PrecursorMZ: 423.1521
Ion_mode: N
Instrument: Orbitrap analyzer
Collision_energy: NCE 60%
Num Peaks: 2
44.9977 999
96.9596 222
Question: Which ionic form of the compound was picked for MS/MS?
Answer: [M+HCOO]-
Question: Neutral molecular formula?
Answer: C15H24F2N4O3S
Question: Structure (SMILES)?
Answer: CS(=O)(=O)N(CCC1CCCC1(F)F)Cc1nnc2n1CCOCC2
